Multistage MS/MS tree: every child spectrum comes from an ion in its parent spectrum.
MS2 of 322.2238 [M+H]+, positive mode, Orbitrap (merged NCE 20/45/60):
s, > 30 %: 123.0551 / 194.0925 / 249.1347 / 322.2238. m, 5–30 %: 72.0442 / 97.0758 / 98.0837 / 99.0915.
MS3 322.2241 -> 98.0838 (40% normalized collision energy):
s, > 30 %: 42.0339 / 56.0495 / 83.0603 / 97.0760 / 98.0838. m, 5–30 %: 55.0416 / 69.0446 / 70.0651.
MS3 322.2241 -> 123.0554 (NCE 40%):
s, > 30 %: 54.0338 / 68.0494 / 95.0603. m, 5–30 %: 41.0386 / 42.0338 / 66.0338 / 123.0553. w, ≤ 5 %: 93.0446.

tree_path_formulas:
C16H28N5O2+ -(C11H18N3O2)-> C5H10N2+
C16H28N5O2+ -(C10H21N3O)-> C6H7N2O+
{"formula": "C16H27N5O2", "smiles": "Cc1cc(C(=O)N2CCN(C)CC2)nn1CC(=O)NCC(C)C"}
